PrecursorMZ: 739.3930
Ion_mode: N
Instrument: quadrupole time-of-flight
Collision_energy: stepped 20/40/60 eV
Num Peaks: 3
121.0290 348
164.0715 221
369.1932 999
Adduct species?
[2M-H]-
Calc. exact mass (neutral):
370.2005
Give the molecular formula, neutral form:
C20H26N4O3
Double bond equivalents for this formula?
10
Substructures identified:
phenol, urea, benzene ring, pyrazole
Tentative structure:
Cn1cc(NC(=O)N2CCOc3cc(O)ccc3C2)c(C2CCCCC2)n1
